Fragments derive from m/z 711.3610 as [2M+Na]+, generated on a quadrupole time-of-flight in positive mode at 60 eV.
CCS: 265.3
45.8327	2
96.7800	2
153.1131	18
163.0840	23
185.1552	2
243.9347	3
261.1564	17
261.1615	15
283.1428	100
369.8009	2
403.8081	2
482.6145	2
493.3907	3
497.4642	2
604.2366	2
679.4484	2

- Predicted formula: C18H24N4O3
- Annotated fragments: 283.1428 C15H20N2NaO2+, 163.0840 C7H12N2NaO+, 153.1131 C7H13N4+
- Write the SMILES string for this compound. Cc1ccc(C)c(OCC(=O)N2CCN(C)C(c3nc(C)no3)C2)c1
- Name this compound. 2-(2,5-dimethylphenoxy)-1-[4-methyl-3-(3-methyl-1,2,4-oxadiazol-5-yl)piperazin-1-yl]ethan-1-one
